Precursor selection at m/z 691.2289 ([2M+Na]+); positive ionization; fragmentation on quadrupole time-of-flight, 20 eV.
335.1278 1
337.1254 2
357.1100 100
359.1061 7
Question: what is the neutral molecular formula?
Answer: C16H19ClN4O2
